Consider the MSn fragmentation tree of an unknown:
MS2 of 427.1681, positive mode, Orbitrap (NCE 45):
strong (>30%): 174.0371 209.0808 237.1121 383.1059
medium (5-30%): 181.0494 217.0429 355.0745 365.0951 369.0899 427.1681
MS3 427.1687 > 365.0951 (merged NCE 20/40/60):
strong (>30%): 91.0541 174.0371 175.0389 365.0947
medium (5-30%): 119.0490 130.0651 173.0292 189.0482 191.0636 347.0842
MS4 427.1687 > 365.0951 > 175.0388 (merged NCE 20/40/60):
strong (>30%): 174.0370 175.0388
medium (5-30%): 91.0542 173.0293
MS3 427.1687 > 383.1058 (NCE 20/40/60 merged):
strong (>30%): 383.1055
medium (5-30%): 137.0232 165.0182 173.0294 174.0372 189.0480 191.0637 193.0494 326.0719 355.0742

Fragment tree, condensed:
C23H27N2O4S+ -(C3H10O)-> C20H17N2O3S+
C23H27N2O4S+ -(C3H8)-> C20H19N2O4S+
Adduct	[M+H]+
Formula	C23H26N2O4S
Smiles	CCOc1cc(C(=O)NCc2cncc(-c3ccsc3)c2)cc(OCC)c1OCC
